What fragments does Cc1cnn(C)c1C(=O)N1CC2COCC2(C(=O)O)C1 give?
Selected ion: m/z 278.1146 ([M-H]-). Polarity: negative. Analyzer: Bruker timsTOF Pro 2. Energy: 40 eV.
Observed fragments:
m/z;Int.;label
68.051;34;C4H6N-
81.034;4;C5H5O-
95.062;100;C5H7N2-
108.046;26;C6H6NO-
138.065;3;C6H8N3O-
164.084;4;C8H10N3O-
204.114;24;C11H14N3O-
234.124;3;C12H16N3O2-
Collision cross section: 164.3
